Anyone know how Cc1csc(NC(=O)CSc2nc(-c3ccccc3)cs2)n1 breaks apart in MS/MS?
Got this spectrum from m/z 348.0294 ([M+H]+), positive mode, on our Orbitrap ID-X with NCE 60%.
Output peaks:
| mass/charge | norm. int. | annotation |
| ----- | ----- | ----- |
| 58.9948 | 25 | C2H3S+ |
| 102.9667 | 100 |  |
| 115.0321 | 72 | C4H7N2S+ |
| 134.0182 | 15 |  |
| 147.0260 | 12 |  |
| 178.9982 | 10 |  |
| 203.9936 | 21 | C10H6NS2+ |
| 206.0092 | 74 | C10H8NS2+ |
